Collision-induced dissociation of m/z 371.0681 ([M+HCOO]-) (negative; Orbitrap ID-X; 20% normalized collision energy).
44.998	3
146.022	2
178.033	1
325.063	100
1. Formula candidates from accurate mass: C15H13F3N2OS (-0.5 ppm), C9H15FN4O6S (+0.8 ppm), C8H17ClF2N2O7 (+2.0 ppm); 47 CHNOPSFCl formulas within 5 ppm
2. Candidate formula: C15H13F3N2OS
3. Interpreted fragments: 325.063 C15H12F3N2OS-
4. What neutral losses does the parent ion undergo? CH2O2 (formic acid from the adduct) to 325.063
5. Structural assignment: O=C(NCC1(c2ccsc2)CC1)c1ccc(C(F)(F)F)nc1
